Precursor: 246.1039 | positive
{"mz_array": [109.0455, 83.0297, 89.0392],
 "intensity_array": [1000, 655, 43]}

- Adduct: [M+H]+
- What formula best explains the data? C13H12FN3O
- Formula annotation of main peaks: 109.0455 C7H6F+
- Putative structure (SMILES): CN(Cc1ccccc1F)C(=O)c1cnccn1
- Instrument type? Bruker timsTOF Pro 2
- CE: 60 eV
- CCS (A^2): 148.7
